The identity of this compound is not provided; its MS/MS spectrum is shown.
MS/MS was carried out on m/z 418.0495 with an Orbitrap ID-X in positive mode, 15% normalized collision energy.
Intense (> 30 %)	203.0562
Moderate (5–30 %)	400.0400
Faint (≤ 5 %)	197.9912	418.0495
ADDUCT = [M+H]+
FORMULA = C17H16BrN5O3
SMILES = Cc1c(C(=O)NCC(O)c2cccc(Br)c2)cnn1-c1ccc(=O)[nH]n1
